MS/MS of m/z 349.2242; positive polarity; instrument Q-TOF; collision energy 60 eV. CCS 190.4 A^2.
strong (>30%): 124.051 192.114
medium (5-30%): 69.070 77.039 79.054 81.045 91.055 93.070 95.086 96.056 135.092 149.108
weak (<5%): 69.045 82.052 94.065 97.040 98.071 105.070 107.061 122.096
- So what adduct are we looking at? [M+H]+
- What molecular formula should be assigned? C18H28N4O3
- What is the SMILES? Cn1cc(NC(=O)NCC2CC3CC2C(O)C3O)c(C2CCCC2)n1
